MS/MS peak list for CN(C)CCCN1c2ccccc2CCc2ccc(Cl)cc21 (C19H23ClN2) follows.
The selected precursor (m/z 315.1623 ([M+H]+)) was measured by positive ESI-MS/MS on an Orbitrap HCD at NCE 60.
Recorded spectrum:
42.0336 = 21 | 58.0648 = 1000 | 86.0960 = 458 | 227.0498 = 91 | 242.0731 = 37
